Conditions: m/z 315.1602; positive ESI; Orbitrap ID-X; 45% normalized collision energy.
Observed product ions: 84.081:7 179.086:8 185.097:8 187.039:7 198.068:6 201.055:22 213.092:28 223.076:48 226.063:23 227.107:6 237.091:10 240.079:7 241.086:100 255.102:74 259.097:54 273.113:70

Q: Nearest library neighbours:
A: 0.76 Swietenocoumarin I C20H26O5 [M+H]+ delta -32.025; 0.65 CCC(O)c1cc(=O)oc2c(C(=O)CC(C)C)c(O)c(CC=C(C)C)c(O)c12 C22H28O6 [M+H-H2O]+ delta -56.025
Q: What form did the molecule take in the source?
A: [M+H]+
Q: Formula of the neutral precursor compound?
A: C19H22O4
Q: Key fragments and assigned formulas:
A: 273.113 C16H17O4+, 255.102 C16H15O3+, 241.086 C15H13O3+, 223.076 C15H11O2+, 213.092 C14H13O2+
Q: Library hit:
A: Rutamarin alcohol
Q: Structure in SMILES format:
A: C=CC(C)(C)c1cc2cc3c(cc2oc1=O)OC(C(C)(C)O)C3
Q: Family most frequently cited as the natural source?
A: Rutaceae
